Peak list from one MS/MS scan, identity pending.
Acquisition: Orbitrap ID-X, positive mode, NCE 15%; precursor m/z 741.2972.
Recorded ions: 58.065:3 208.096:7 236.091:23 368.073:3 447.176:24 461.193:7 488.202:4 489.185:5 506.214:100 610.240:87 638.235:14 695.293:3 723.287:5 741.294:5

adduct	[M+H]+
formula	C37H48N4O8S2
smiles	CCCCC1(CCCC)CN(c2ccccc2)c2cc(SC)c(OCC(=O)NC(C(=O)NC(CC)C(=O)O)c3ccc(O)cc3)cc2S(=O)(=O)N1
name	Odevixibat
